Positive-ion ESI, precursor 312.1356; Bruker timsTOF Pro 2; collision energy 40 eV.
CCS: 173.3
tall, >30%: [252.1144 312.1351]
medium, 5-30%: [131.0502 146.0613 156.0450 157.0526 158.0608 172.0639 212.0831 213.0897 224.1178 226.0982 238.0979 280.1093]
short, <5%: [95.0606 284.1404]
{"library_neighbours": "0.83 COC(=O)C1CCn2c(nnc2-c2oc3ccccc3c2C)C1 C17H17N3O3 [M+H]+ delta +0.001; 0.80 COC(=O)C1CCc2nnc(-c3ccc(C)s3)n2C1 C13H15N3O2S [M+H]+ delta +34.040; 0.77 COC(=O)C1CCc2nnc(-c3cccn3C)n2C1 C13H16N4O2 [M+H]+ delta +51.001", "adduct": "[M+H]+", "formula": "C17H17N3O3", "fragments": "280.1093 C16H14N3O2+, 252.1144 C15H14N3O+, 224.1178 C14H14N3+, 212.0831 C12H10N3O+, 131.0502 C9H7O+", "rdbe": "11", "smiles": "COC(=O)C1CCc2nnc(-c3oc4ccccc4c3C)n2C1", "name": "methyl 3-(3-methyl-1-benzofuran-2-yl)-5H,6H,7H,8H-[1,2,4]triazolo[4,3-a]pyridine-6-carboxylate"}
